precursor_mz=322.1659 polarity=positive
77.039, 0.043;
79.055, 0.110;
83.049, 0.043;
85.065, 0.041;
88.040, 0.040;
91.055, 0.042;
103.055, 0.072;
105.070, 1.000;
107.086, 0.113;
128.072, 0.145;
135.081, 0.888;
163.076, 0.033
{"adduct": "[M+H]+", "formula": "C17H23NO5", "precursor_ion": "C17H24NO5+", "fragments": "135.081 C9H11O+, 128.072 C6H10NO2+, 107.086 C8H11+, 105.070 C8H9+, 103.055 C8H7+, 83.049 C5H7O+, 79.055 C6H7+, 77.039 C6H5+", "smiles": "Cc1ccc(OCC(=O)N(CC(=O)O)C2CCOCC2)c(C)c1", "instrument": "Bruker timsTOF Pro 2", "collision_energy": "40 eV", "ccs": "181.2"}
